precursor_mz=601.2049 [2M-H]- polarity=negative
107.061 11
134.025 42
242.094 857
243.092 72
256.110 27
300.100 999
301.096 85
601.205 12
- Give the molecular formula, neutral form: C15H15N3O4
- Annotate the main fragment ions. 300.100 C15H14N3O4-; 242.094 C13H12N3O2-; 134.025 C7H4NO2-
- Tentative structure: O=C(O)COc1cccc(NC(=O)c2cnn(C3CC3)c2)c1
- Which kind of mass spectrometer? Bruker timsTOF Pro 2
- Energy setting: stepped 20/40/60 eV
- CCS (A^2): 226.3
